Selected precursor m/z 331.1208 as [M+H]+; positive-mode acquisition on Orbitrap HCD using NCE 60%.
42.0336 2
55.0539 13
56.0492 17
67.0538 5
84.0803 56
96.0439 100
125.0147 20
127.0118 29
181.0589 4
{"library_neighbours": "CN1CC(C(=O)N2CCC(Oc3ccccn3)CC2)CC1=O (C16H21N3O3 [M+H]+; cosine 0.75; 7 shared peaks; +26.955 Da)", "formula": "C18H19ClN2O2", "fragments": "125.0147 C7H6Cl+; 96.0439 C5H6NO+; 84.0803 C5H10N+; 67.0538 C5H7+; 56.0492 C3H6N+; 55.0539 C4H7+", "rdbe": "10", "smiles": "c1cnccc1OC1CCN(C(=O)Cc2ccc(Cl)cc2)CC1"}
